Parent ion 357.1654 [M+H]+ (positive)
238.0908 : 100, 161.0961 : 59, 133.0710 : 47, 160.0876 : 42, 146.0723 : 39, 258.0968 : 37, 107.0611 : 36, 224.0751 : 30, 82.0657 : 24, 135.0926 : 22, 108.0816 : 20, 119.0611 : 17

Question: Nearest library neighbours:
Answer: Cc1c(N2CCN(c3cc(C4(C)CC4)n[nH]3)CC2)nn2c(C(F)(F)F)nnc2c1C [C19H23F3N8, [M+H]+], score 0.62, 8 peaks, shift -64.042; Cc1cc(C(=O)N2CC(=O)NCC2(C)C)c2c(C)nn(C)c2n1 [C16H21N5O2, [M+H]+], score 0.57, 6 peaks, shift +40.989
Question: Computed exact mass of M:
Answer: 356.1572
Question: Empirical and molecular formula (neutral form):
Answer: C15H19F3N6O
Question: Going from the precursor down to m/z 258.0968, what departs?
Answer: C5H9NO
Question: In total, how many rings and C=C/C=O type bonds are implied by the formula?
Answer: 8
Question: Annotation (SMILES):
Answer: Cc1c(N2CCN3CCOCC3C2)nn2c(C(F)(F)F)nnc2c1C
Question: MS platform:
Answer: Bruker timsTOF Pro 2
Question: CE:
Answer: 60 eV
Question: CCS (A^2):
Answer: 174.3
